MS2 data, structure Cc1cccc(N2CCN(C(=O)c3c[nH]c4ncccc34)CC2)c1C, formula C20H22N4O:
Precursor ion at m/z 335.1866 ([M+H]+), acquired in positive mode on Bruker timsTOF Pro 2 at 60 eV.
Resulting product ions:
MAJOR (30-100%): m/z 117.045 / 145.040
MODERATE (5-30%): m/z 90.034 / 131.073 / 132.081 / 133.089 / 148.113 / 191.154
